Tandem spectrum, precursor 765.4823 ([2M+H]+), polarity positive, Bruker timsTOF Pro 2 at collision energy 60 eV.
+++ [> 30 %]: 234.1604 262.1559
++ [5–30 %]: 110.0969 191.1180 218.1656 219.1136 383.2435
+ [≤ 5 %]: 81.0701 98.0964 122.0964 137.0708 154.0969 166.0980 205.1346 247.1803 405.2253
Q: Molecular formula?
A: C22H30N4O2
Q: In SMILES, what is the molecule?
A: Cc1ccc(NC(=O)C2(CNC(=O)C3(C#N)CCCNC3)CCCC2)cc1C
Q: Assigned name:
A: 3-cyano-N-({1-[(3,4-dimethylphenyl)carbamoyl]cyclopentyl}methyl)piperidine-3-carboxamide
